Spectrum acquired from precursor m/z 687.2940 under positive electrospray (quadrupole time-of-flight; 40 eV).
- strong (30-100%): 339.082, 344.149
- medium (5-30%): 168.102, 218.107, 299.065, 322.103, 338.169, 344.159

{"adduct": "[2M+H]+", "formula": "C19H21NO5", "name": "5-methoxy-2-[5-methyl-2-(2-methylphenyl)morpholine-4-carbonyl]-4H-pyran-4-one", "smiles": "COc1coc(C(=O)N2CC(c3ccccc3C)OCC2C)cc1=O"}
